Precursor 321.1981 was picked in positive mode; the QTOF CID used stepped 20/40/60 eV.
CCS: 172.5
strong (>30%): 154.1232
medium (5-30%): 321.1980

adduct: [M+H]+
candidate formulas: C19H29O2P (+1.0 ppm), C18H25FN2O2 (+2.6 ppm), C17H30ClFO2 (-3.2 ppm), C11H22F2N8O (+7.4 ppm), C15H26F6 (-9.5 ppm); 19 CHNOPSFCl formulas within 10 ppm
formula: C18H25FN2O2
smiles: O=C(NCCc1ccc(F)cc1)C1(N2CCOCC2)CCCC1
